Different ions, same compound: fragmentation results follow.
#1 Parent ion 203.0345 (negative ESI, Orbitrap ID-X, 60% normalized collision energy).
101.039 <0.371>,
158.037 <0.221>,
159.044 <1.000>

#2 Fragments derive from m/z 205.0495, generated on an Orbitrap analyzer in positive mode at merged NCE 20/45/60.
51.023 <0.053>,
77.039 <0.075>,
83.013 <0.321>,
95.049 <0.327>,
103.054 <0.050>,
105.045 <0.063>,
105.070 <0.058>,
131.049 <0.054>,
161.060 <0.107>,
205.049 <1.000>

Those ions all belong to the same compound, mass 204.0418 from 203.0345 as [M-H]-; 204.0422 from 205.0495 as [M+H]+.
Question: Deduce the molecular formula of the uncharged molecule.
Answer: C11H8O4
Question: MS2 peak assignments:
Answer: from the [M-H]- precursor, 159.044 C10H7O2-; 158.037 C10H6O2-; 101.039 C8H5-
Question: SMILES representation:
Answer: Cc1c(C(=O)O)oc2ccccc2c1=O
